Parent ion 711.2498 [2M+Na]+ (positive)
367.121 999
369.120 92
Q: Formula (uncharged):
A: C17H20N4O2S
Q: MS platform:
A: Bruker timsTOF Pro 2
Q: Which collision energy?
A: stepped 20/40/60 eV
Q: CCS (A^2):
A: 249.6
